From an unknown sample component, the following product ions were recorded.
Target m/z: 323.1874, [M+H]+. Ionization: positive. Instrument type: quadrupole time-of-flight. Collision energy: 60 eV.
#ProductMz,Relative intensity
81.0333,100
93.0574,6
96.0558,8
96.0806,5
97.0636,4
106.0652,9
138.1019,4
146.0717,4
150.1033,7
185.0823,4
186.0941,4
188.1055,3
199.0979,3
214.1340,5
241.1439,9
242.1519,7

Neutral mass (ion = [M+H]+): 323.1874 - 1.0073 = 322.1801 Da.
We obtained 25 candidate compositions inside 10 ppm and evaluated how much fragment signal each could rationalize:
C19H22N4O +2.4 ppm, 98%
C17H27N2O2P -2.8 ppm, 96%
C9H23FN10S -3.3 ppm, 98%
C12H19FN10 +7.2 ppm, 98%
No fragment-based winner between C19H22N4O and C12H19FN10; C19H22N4O is assigned (+2.4 ppm, RDBE 11).
Annotated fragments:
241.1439 C14H17N4+, loss of C5H6O
214.1340 C13H16N3+, loss of C6H7NO
150.1033 C8H12N3+, loss of C11H11NO
106.0652 C7H8N+, loss of C12H15N3O
96.0558 C4H6N3+, loss of C15H17NO
93.0574 C6H7N+, loss of C13H16N3O
81.0333 C5H5O+, loss of C14H18N4
Candidate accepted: c1coc(CNc2ccc(Cc3nnc4n3CCCCC4)cc2)c1, C19H22N4O.
